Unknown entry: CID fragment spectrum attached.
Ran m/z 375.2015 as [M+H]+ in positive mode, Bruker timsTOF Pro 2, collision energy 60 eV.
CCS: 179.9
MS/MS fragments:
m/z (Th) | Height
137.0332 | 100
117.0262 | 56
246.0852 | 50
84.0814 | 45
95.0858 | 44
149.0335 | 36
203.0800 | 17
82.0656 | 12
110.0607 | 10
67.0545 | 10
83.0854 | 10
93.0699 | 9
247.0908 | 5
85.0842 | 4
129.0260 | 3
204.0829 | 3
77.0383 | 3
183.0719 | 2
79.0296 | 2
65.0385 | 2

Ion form [M+H]+; neutral M computed as 375.2015 - 1.0073 = 374.1942.
Formula: C17H25F3N4O2, +3.4 ppm, RDBE 6 (one of 64 candidates at 10 ppm).
Assign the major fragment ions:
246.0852 C10H11F3N3O+, loss of C7H15NO
203.0800 C9H10F3N2+, loss of C8H16N2O2
137.0332 C4H4F3N2+, loss of C13H22N2O2
117.0262 C4H3F2N2+, loss of C13H23FN2O2
95.0858 C7H11+, loss of C10H15F3N4O2
84.0814 C5H10N+, loss of C12H16F3N3O2; tetrahydropyridinium (piperidine type)
82.0656 C5H8N+, loss of C12H18F3N3O2
Annotation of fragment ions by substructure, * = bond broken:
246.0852 *C(=O)N1CCC(n2ccc(C(F)(F)F)n2)CC1
203.0800 *CCC(CC*)n1ccc(C(F)(F)F)n1
137.0332 *n1ccc(C(F)(F)F)n1
84.0814 *C1CCN(*)CC1
So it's CC1(C)CC(NC(=O)N2CCC(n3ccc(C(F)(F)F)n3)CC2)CCO1, which fits C17H25F3N4O2.
